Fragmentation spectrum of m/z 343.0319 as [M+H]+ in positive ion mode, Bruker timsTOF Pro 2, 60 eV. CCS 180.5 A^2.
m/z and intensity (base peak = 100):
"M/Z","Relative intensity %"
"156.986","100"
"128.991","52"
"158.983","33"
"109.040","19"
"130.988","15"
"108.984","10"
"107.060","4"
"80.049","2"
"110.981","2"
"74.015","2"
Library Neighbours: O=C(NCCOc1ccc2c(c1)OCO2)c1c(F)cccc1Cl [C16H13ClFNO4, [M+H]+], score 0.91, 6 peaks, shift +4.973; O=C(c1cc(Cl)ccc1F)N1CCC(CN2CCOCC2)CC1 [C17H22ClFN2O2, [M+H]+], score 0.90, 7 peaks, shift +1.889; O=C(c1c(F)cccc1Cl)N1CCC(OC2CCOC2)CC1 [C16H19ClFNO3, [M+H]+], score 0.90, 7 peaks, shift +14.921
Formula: C14H12ClFN2O3S
Precursor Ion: C14H13ClFN2O3S+
Smiles: CS(=O)(=O)Nc1ccc(NC(=O)c2ccc(Cl)cc2F)cc1
Name: 4-chloro-2-fluoro-N-(4-methanesulfonamidophenyl)benzamide
